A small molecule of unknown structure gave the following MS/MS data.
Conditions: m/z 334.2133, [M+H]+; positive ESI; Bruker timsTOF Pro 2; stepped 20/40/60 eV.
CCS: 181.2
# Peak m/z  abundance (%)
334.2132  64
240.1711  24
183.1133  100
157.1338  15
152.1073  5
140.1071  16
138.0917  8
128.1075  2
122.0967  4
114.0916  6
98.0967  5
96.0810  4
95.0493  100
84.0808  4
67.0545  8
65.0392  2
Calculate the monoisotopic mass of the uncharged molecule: 333.2052. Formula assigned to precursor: C18H28N3O3+. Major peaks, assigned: 240.1711 C12H22N3O2+, 183.1133 C9H15N2O2+, 157.1338 C8H17N2O+, 140.1071 C8H14NO+, 95.0493 C6H7O+. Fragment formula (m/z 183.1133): C9H15N2O2+. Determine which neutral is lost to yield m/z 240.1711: C6H6O. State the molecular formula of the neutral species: C18H27N3O3. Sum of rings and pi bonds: 7. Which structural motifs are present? tertiary amine, urea, morpholine, pyrrolidine, furan. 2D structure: CC(c1ccco1)N(C(=O)NCC1CN2CCCC2CO1)C1CC1.
